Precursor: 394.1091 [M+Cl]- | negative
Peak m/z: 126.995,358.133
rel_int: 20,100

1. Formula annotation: C19H22ClN3O2
2. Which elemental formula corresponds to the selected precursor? C19H22Cl2N3O2-
3. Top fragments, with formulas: 358.133 C19H21ClN3O2-; 126.995 C6H4ClO-
4. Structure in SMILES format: CC(Oc1ccccc1Cl)C(=O)Nc1ccc(N2CCCCC2)nc1
5. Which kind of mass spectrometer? Bruker timsTOF Pro 2
6. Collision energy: 20 eV
7. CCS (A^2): 205.1
